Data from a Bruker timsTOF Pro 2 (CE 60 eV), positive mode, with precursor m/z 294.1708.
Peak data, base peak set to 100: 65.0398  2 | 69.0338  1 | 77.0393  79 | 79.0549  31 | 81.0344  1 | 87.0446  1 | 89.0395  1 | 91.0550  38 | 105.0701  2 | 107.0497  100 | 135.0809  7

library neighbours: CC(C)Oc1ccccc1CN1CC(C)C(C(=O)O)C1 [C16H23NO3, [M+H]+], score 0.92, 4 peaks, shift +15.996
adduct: [M+H]+
candidate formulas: C9H20F5N5 (-1.2 ppm), C17H19N5 (-1.8 ppm), C16H23NO4 (+2.8 ppm), C16H24ClN3 (-8.0 ppm); 15 CHNOPSFCl formulas within 10 ppm
formula: C16H23NO4
diagnostic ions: 91.0550 = benzyl/tropylium; 77.0393 = phenyl
name: 3-ethoxy-N-[(3-ethoxyphenyl)methyl]oxolane-3-carboxamide
smiles: CCOc1cccc(CNC(=O)C2(OCC)CCOC2)c1
